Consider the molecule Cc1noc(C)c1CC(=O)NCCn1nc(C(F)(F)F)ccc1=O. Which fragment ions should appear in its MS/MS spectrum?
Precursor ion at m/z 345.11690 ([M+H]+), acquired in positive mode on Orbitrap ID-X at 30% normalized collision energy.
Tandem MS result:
345.11636 (12), 253.04233 (3), 232.04605 (3), 223.04024 (5), 208.06912 (24), 191.04254 (100), 181.09706 (91), 138.05493 (3), 110.05990 (44), 68.04936 (7)
